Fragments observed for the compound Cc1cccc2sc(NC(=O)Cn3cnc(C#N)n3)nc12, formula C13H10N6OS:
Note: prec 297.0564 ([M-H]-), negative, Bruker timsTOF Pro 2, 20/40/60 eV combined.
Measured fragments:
93.021 59 C3HN4-
133.016 67 C5HN4O-
163.034 89 C8H7N2S-
254.051 2 C12H8N5S-
297.057 100 C13H9N6OS-
CCS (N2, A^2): 167.7
